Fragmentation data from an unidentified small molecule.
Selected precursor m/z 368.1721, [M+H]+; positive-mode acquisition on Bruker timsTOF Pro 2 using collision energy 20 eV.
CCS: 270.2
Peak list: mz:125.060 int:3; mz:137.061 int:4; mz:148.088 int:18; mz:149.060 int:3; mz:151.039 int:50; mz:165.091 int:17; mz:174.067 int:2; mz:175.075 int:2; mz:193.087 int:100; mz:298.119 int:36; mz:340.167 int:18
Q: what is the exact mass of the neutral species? 367.1644
Which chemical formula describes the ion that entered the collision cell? C19H22N5O3+
Exercise: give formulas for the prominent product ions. 193.087 C11H13O3+; 165.091 C10H13O2+; 151.039 C8H7O3+; 149.060 C9H9O2+; 137.061 C8H9O2+
Formula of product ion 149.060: C9H9O2+
Which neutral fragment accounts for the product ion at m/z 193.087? C8H9N5
Which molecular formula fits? C19H21N5O3
What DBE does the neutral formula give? 12
Structural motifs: amide; methoxy; benzene ring
In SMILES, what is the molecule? CCCOc1cc(OC)ccc1C(=O)Nc1cc(-n2cnnn2)ccc1C
